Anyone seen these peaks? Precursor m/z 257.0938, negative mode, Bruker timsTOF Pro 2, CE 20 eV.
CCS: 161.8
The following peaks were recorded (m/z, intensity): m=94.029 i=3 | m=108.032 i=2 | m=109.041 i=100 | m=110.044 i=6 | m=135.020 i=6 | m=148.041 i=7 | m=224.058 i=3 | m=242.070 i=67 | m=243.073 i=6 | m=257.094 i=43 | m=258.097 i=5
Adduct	[M-H]-
Candidate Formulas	C14H14N2O3 (+2.5 ppm), C12H16F2N2S (+3.3 ppm), C9H15ClN6O (+5.8 ppm), C6H19ClN6OS (-7.3 ppm); 25 CHNOPSFCl formulas within 10 ppm
Formula	C14H14N2O3
Fragments	242.070 C13H10N2O3-, 148.041 C8H6NO2-, 109.041 C5H5N2O-
Smiles	COC(C(=O)Nc1cnccc1O)c1ccccc1
